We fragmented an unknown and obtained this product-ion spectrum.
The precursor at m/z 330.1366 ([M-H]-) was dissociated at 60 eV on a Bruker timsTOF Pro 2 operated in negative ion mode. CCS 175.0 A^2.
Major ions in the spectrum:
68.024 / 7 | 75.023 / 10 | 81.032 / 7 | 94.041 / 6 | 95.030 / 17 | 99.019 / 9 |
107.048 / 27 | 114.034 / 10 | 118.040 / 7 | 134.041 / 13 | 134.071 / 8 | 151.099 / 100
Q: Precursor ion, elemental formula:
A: C16H17FN5O2-
Q: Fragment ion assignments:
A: 151.099 C7H11N4-, 107.048 C7H7O-, 95.030 C6H4F-
Q: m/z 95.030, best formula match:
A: C6H4F-
Q: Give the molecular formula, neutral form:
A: C16H18FN5O2
Q: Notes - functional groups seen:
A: amide; benzene ring; piperidine; aryl fluoride
Q: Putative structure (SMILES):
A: O=C(NCC(=O)N1CCCCC1c1nc[nH]n1)c1cccc(F)c1
